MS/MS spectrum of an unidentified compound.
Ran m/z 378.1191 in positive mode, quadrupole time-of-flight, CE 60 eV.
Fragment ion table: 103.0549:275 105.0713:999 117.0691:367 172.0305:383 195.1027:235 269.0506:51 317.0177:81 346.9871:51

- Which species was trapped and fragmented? [M+H]+
- What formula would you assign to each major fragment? 117.0691 C9H9+, 105.0713 C8H9+, 103.0549 C8H7+
- What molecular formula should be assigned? C19H23NO3S2
- Unsaturation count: 9
- Functional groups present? amide; benzene ring; thiophene
- Structure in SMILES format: CC(C)c1ccc(CN(C(=O)c2cccs2)C2CCS(=O)(=O)C2)cc1
